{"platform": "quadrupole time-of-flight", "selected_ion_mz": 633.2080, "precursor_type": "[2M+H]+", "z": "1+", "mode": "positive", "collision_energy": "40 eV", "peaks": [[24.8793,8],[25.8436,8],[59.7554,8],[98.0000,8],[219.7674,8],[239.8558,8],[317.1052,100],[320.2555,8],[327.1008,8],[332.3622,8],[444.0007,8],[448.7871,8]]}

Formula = C15H16N4O2S
Smiles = O=C(Nc1nncs1)N1CCOC2(CCc3ccccc32)C1
